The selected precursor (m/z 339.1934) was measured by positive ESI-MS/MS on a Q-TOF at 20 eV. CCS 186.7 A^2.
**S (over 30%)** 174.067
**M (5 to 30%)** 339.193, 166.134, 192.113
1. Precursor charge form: [M+H]+
2. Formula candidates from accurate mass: C18H22N6O (+1.8 ppm), C20H28F2S (-5.5 ppm), C16H32Cl2N2O (-9.0 ppm); 36 CHNOPSFCl formulas within 10 ppm
3. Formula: C18H22N6O
4. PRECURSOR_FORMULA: C18H23N6O+
5. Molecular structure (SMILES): c1(-c2c[nH]cc2C(=O)N2CCC(c3ccnn3C)CC2)cnn(C)c1
